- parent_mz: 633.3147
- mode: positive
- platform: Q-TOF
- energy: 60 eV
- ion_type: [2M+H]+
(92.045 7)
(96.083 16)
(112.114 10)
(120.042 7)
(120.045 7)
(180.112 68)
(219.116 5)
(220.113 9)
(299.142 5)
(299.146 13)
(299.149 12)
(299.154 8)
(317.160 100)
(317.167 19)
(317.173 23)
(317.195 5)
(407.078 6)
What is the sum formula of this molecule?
C16H20N4O3
Assign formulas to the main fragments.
317.160 C16H21N4O3+; 180.112 C9H14N3O+; 120.045 C7H6NO+
Any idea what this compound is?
1-{3-hydroxy-3-[(3-methyl-1,2,4-oxadiazol-5-yl)methyl]piperidin-1-yl}-2-(pyridin-3-yl)ethan-1-one
Tentative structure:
Cc1noc(CC2(O)CCCN(C(=O)Cc3cccnc3)C2)n1
